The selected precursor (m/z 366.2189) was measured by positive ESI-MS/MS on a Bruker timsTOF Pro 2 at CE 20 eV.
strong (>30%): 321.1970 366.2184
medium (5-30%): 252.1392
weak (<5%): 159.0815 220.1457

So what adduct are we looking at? [M+H]+. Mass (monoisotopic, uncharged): 365.2103. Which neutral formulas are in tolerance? C16H29F2N3O4 (-2.7 ppm), C13H29FN7O2P (+3.2 ppm), C22H27N3O2 (+3.5 ppm), C11H27N9O5 (-5.2 ppm), C17H25F2N7 (-6.4 ppm); 32 CHNOPSFCl formulas within 10 ppm. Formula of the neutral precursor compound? C22H27N3O2. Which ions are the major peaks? 321.1970 C21H25N2O+, 252.1392 C17H18NO+. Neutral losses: CH3NO (formamide (or NH3 + CO)) to 321.1970. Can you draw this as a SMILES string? C(N)(=O)C1CCCN1Cc1cccc(NC(=O)CCCc2ccccc2)c1. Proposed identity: 1-{[3-(4-phenylbutanamido)phenyl]methyl}pyrrolidine-2-carboxamide.
